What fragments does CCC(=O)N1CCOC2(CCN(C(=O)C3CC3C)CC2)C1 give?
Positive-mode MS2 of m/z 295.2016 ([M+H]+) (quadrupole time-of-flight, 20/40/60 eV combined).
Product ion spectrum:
83.0497 [35](C5H7O+) 96.0813 [41](C6H10N+) 128.1076 [14](C7H14NO+) 184.1337 [18](C10H18NO2+) 213.1605 [100](C11H21N2O2+) 239.1758 [25](C13H23N2O2+) 277.1914 [11](C16H25N2O2+) 295.2023 [84](C16H27N2O3+)
Collision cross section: 167.3
